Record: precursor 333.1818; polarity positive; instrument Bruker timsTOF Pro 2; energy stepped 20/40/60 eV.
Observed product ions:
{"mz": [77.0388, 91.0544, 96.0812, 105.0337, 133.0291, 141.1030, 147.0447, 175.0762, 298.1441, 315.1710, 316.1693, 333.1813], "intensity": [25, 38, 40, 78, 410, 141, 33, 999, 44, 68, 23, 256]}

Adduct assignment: [M+H]+. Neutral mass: 332.1736. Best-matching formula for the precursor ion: C18H25N2O4+. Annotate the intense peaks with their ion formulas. 175.0762 C11H11O2+; 141.1030 C7H13N2O+; 133.0291 C8H5O2+. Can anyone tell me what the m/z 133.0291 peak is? C8H5O2+. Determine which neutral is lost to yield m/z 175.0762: C7H14N2O2. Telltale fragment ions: 105.0337 = benzoyl; 77.0388 = phenyl. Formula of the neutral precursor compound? C18H24N2O4. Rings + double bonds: 8. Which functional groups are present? amide, alcohol, benzene ring, piperidine. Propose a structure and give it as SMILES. CC1(C)COc2c(C(=O)N3CCCC(O)(CC(N)=O)C3)cccc21.
